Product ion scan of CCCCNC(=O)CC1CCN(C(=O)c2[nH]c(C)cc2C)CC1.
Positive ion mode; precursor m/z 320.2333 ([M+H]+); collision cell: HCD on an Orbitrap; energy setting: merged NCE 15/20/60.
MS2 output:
199.1804 [100],
126.0911 [51],
82.0649 [29],
122.0598 [10],
182.1539 [5],
83.0489 [5],
181.1700 [4],
57.0697 [4]
